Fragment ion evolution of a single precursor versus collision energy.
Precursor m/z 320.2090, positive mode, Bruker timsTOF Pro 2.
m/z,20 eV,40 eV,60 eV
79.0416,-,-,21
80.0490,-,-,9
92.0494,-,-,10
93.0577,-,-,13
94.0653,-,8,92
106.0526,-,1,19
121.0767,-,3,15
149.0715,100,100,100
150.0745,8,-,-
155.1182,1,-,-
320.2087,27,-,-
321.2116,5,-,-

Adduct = [M+H]+
Formula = C16H25N5O2
Smiles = CNC(=O)CN1CCC(NC(=O)c2ccc(N(C)C)nc2)CC1
